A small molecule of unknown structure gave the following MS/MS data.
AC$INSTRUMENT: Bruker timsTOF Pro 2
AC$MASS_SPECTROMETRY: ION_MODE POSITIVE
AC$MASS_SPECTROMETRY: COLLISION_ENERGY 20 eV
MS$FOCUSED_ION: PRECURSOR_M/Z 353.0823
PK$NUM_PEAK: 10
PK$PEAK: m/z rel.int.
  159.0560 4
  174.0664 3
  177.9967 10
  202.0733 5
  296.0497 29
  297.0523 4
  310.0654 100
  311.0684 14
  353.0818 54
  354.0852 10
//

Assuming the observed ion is [M+H]+, M is 353.0823 - 1.0073 = 352.0750 Da.
Against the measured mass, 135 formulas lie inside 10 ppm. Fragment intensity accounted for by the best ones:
C10H11F3N6O5 +2.0 ppm, 92%
C16H12N6O2S +2.2 ppm, 92%
C12H17FN2O7S +2.8 ppm, 92%
No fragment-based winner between C16H12N6O2S and C10H11F3N6O5; C16H12N6O2S is assigned (+2.2 ppm, RDBE 14).
Product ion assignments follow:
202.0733 C9H8N5O+, loss of C7H5NOS
177.9967 C8H4NO2S+, loss of C8H9N5
159.0560 C9H7N2O+, loss of C7H6N4OS
Explained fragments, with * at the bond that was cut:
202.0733 *C(=O)Nc1cccc(-c2nnnn2C)c1
177.9967 *C(=O)c1cc(-c2cccs2)on1
Thus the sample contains N-[3-(1-methyl-1H-1,2,3,4-tetrazol-5-yl)phenyl]-5-(thiophen-2-yl)-1,2-oxazole-3-carboxamide (C16H12N6O2S), drawn as Cn1nnnc1-c1cccc(NC(=O)c2cc(-c3cccs3)on2)c1.
A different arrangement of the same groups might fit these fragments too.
